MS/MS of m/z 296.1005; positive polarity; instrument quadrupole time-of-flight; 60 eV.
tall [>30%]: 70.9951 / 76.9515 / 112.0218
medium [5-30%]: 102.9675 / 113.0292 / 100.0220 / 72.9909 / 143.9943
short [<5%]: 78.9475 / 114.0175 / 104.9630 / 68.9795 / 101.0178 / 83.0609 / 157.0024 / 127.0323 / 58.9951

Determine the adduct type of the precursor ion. [M+H]+
Neutral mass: 295.0925
Which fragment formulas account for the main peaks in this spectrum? 143.9943 C5H6NS2+, 113.0292 C5H7NS+, 112.0218 C5H6NS+, 100.0220 C4H6NS+
Which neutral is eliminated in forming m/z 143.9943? C7H12N4
Which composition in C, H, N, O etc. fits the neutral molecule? C12H17N5S2
RDB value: 7
Proposed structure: Cc1nc(CSc2nnnn2C2CCCCC2)cs1
